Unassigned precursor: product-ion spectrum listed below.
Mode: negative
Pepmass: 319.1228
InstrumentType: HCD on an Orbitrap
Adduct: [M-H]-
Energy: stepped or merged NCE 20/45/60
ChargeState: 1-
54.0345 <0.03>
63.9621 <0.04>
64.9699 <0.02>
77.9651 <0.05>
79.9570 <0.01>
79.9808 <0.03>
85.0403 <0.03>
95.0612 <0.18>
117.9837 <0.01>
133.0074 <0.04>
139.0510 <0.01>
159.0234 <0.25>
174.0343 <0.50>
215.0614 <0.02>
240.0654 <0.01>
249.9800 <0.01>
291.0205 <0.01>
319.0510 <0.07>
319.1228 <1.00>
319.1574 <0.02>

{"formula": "C15H20N4O2S", "smiles": "Cc1nn(C)cc1S(=O)(=O)NCC1Cc2ccccc2CN1"}
